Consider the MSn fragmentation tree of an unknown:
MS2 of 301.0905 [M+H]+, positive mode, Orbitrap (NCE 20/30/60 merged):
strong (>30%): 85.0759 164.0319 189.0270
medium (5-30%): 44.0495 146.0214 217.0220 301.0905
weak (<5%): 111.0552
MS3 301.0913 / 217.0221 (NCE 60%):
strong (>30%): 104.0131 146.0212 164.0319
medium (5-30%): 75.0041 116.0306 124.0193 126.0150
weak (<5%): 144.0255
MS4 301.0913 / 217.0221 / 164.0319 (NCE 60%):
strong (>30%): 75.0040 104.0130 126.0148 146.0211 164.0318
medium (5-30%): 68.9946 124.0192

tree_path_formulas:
C12H12F3N4O2+, minus C4H8N2 gives C8H4F3N2O2+
Formula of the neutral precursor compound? C12H11F3N4O2
Propose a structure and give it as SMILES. CN(CCC#N)C(=O)C(=O)Nc1cc(C(F)(F)F)ccn1
